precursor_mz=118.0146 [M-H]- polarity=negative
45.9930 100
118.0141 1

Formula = C3H5NO4
Precursor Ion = C3H4NO4-
Fragments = 45.9930 NO2-
Class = Organic 1,3-dipolar compounds > Allyl-type 1,3-dipolar organic compounds > Organic nitro compounds
Smiles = O=C(O)CC[N+](=O)[O-]
Name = 3-nitropropionic acid
Reported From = Penicillium atrovenetum
Instrument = Orbitrap ID-X
Collision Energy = NCE 15/20/60 merged
